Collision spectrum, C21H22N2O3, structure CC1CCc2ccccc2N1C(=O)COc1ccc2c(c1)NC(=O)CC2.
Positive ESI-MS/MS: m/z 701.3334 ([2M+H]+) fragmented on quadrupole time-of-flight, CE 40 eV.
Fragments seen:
strong (>30%): 351.1703 [C21H23N2O3+]
medium (5-30%): 160.1119 [C11H14N+]
weak (<5%): 188.1069 [C12H14NO+]
CCS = 261.0
